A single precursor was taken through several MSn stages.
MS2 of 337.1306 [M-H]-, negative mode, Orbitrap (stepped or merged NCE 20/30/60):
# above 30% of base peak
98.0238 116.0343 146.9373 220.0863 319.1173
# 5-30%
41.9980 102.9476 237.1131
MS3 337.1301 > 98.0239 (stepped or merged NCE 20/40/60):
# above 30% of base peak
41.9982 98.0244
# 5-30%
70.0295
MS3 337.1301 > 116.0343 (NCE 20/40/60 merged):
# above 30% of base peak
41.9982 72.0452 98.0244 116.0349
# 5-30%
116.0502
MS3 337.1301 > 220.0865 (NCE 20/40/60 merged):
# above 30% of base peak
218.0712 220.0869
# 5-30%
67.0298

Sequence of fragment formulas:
C18H17N4O3- -(C14H13N3O)-> C4H4NO2-
C18H17N4O3- -(C4H7NO3)-> C14H10N3-
Q: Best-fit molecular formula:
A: C18H18N4O3
Q: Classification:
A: Organoheterocyclic compounds > Imidazopyridines
Q: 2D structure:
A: O=C(O)CCC(=O)N1CCc2[nH]cnc2C1c1cccc2[nH]ccc12
